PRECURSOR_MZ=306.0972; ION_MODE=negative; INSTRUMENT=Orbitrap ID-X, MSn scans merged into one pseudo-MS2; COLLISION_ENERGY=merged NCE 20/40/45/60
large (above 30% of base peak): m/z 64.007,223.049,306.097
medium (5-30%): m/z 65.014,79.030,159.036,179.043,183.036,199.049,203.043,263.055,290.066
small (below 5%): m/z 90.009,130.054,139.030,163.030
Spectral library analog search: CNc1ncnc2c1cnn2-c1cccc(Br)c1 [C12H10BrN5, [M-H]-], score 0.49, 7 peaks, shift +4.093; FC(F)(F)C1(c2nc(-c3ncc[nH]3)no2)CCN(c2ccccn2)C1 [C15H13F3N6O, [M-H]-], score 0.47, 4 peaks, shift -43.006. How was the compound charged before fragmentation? [M-H]-. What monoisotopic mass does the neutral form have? 307.1045. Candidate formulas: C14H12F3N5 (0.0 ppm), C9H18N5O5P (-0.3 ppm), C10H17F4NO5 (+0.6 ppm), C15H17NO6 (-3.6 ppm), C19H17NOS (+4.5 ppm); 17 CHNOPSFCl formulas within 5 ppm. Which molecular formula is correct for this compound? C14H12F3N5. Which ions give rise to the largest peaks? 290.066 C13H7F3N5-. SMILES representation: Cn1ncc2c(Nc3cccc(CC(F)(F)F)c3)ncnc21.
